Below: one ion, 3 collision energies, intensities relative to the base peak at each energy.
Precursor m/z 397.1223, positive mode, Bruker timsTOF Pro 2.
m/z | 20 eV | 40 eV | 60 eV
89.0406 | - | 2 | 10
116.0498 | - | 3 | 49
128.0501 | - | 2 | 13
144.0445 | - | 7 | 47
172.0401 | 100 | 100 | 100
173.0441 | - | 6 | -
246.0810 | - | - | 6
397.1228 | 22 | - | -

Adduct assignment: [M+H]+. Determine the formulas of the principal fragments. 172.0401 C10H6NO2+; 144.0445 C9H6NO+; 128.0501 C9H6N+; 116.0498 C8H6N+. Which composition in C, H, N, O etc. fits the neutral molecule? C21H20N2O4S. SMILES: O=C(Nc1cccc(S(=O)(=O)C2CCCC2)c1)c1c[nH]c2ccccc2c1=O. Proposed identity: N-[3-(cyclopentanesulfonyl)phenyl]-4-oxo-1,4-dihydroquinoline-3-carboxamide.
